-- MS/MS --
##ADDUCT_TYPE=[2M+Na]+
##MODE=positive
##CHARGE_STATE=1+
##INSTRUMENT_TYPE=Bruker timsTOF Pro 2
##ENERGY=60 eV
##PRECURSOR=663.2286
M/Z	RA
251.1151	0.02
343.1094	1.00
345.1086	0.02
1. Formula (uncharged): C16H20N2O3S
